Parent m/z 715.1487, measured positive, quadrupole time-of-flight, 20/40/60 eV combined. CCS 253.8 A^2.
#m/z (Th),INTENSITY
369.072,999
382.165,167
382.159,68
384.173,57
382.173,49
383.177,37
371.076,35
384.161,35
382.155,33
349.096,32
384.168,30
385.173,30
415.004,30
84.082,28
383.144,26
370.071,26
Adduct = [2M+Na]+
Neutral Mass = 346.0810
Formula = C17H18N2O2S2
Precursor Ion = C34H36N4NaO4S4+
Smiles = O=C(c1ccsc1)N1CC2CCCN(C(=O)c3ccsc3)C2C1
Name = (4aS,7aS)-1,6-bis(thiophene-3-carbonyl)-octahydro-1H-pyrrolo[3,4-b]pyridine
